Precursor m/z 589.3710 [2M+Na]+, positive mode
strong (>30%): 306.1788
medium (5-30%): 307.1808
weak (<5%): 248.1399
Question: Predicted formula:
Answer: C14H25N3O3
Question: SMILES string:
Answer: CC(C)N1C(=O)NC2CN(C(=O)CC(C)(C)O)CCC21
Question: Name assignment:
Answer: (3aR,7aS)-5-(3-hydroxy-3-methylbutanoyl)-1-(propan-2-yl)-octahydro-1H-imidazo[4,5-c]pyridin-2-one
Question: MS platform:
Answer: Bruker timsTOF Pro 2
Question: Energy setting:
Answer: 20/40/60 eV combined
Question: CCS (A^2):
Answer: 230.5
